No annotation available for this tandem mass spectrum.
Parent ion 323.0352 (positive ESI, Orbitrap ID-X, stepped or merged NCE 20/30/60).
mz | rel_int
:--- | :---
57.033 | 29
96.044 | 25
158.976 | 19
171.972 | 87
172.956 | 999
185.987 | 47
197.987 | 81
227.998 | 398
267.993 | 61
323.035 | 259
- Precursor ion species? [M+H]+
- State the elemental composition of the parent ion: C15H13Cl2N2O2+
- Any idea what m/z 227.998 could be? C10H8Cl2NO+
- From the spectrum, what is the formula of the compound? C15H12Cl2N2O2
- Unsaturation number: 10
- Groups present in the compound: amide, benzene ring, pyridine, aryl chloride
- Proposed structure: c1cc(OC2CN(C(=O)c3ccc(Cl)cc3Cl)C2)ccn1
- Which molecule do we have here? 4-{[1-(2,4-dichlorobenzoyl)azetidin-3-yl]oxy}pyridine
